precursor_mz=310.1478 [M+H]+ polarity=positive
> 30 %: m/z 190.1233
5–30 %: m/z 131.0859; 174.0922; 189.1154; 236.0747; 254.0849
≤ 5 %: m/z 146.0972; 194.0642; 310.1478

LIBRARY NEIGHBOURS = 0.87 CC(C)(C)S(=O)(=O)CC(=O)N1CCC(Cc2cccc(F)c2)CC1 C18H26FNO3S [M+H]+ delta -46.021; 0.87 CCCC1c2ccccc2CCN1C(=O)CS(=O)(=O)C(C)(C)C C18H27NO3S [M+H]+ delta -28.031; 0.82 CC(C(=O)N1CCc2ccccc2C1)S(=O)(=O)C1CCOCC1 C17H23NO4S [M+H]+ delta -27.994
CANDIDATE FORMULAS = C14H17F2N5O (+1.3 ppm), C16H23NO3S (+2.1 ppm), C17H16FN5 (+5.0 ppm), C10H24N5O2PS (+5.5 ppm); 25 CHNOPSFCl formulas within 10 ppm
FORMULA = C16H23NO3S
PRECURSOR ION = C16H24NO3S+
FRAGMENTS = 254.0849 C12H16NO3S+; 236.0747 C12H14NO2S+; 190.1233 C12H16NO+; 189.1154 C12H15NO+; 174.0922 C11H12NO+; 131.0859 C10H11+
NEUTRAL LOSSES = C4H8 (butene) to 254.0849
GROUPS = amide, sulfone, benzene ring, pyrrolidine
NAME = 2-(2-methylpropane-2-sulfonyl)-1-(2-phenylpyrrolidin-1-yl)ethan-1-one
SMILES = CC(C)(C)S(=O)(=O)CC(=O)N1CCCC1c1ccccc1
INSTRUMENT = Bruker timsTOF Pro 2
COLLISION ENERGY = 20 eV
CCS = 168.7
